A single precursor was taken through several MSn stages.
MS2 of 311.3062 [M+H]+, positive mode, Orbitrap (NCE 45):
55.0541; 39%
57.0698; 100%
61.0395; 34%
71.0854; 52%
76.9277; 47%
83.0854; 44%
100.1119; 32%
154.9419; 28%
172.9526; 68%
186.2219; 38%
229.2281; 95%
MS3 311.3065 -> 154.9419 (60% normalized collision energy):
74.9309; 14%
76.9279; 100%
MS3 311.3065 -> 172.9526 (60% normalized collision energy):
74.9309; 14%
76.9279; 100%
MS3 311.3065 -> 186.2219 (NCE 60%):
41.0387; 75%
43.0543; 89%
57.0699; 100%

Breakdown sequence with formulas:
C19H39N2O+ -(C7H11NO)-> C12H28N+
Q: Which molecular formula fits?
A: C19H38N2O
Q: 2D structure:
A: CCCCCCCCCCCCNC(=O)NC1CCCCC1
Q: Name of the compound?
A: 1-cyclohexyl-3-dodecylurea
